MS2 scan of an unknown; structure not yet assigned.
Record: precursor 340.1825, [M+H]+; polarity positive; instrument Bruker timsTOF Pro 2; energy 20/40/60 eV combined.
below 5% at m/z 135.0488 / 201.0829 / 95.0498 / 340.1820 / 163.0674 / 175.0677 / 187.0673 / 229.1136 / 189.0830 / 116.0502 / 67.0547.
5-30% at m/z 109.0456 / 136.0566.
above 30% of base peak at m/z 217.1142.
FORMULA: C20H22FN3O
SMILES: CC(C)C#CC(=O)N1CC(C)(C)C1c1nccn1-c1cccc(F)c1
NAME: 1-{2-[1-(3-fluorophenyl)-1H-imidazol-2-yl]-3,3-dimethylazetidin-1-yl}-4-methylpent-2-yn-1-one
